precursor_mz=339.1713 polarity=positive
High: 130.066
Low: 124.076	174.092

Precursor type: [M+H]+. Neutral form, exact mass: 338.1630. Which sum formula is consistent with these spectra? C20H22N2O3. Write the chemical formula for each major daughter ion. 174.092 C11H12NO+; 130.066 C9H8N+; 124.076 C7H10NO+. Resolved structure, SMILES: c1cc(C)cc(NC(=O)CCC2CN(C(C)=O)c3ccccc32)c1O. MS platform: Bruker timsTOF Pro 2. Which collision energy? 40 eV. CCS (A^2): 175.9.
